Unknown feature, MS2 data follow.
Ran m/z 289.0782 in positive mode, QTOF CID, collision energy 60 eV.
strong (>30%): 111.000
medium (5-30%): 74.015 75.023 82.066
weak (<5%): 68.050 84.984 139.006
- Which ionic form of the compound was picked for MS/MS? [M+H]+
- What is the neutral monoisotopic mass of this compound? 288.0699
- Assign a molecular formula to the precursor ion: C12H18ClN2O2S+
- For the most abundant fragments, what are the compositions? 111.000 C6H4Cl+, 82.066 C5H8N+, 75.023 C6H3+, 74.015 C6H2+
- State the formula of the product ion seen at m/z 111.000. C6H4Cl+
- Loss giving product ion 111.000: C6H14N2O2S
- What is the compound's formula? C12H17ClN2O2S
- Count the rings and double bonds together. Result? 5
- Please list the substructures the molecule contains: secondary amine; sulfonamide; benzene ring; pyrrolidine; aryl chloride
- What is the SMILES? c1cc(Cl)cc(S(=O)(=O)N2CCC(CNC)C2)c1
